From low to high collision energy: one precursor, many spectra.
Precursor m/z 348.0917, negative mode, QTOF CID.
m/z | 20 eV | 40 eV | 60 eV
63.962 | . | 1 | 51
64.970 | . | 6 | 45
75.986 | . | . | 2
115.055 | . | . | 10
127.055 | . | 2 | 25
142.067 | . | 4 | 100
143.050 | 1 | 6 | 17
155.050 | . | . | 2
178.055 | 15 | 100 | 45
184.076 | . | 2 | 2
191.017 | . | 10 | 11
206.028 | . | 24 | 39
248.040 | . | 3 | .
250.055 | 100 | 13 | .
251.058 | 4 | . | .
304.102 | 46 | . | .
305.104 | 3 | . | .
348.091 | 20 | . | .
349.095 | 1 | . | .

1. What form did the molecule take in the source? [M-H]-
2. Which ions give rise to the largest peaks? 304.102 C16H18NO3S-; 250.055 C12H12NO3S-; 206.028 C10H8NO2S-; 191.017 C10H7O2S-; 178.055 C6H12NO3S-; 143.050 C10H7O-; 127.055 C10H7-; 64.970 HO2S-
3. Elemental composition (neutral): C17H19NO5S
4. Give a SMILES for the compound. O=C(O)c1cc(S(=O)(=O)NCCOC2CCC2)cc2ccccc12
